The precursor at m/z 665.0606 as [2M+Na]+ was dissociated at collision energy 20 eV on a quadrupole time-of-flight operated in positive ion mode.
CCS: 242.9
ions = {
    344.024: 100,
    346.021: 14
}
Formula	C12H11N5O2S2
Precursor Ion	C24H22N10NaO4S4+
Fragments	344.024 C12H11N5NaO2S2+
